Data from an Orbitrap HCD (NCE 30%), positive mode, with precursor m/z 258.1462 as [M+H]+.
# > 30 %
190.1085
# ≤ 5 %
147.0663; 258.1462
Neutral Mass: 257.1389
Formula: C12H15N7
Precursor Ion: C12H16N7+
Fragments: 190.1085 C9H12N5+
Smiles: Cc1nc(NCCn2cccn2)c2cnn(C)c2n1
